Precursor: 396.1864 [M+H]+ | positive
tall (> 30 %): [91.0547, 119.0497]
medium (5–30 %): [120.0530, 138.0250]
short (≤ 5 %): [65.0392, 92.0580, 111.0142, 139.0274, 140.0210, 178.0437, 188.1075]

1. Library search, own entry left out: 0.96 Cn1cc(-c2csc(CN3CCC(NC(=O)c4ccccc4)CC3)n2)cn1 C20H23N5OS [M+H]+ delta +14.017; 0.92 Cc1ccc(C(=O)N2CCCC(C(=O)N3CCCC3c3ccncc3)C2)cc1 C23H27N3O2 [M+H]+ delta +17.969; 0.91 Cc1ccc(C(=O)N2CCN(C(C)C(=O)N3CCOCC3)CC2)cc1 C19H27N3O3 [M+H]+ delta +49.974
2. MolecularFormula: C21H25N5OS
3. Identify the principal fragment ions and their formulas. 188.1075 C12H14NO+, 178.0437 C8H8N3S+, 138.0250 C6H6N2S+, 119.0497 C8H7O+, 91.0547 C7H7+
4. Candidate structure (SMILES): Cc1ccccc1C(=O)NC1CCN(Cc2nc(-c3cnn(C)c3)cs2)CC1
5. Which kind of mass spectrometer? Bruker timsTOF Pro 2
6. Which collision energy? 60 eV
7. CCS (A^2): 198.4
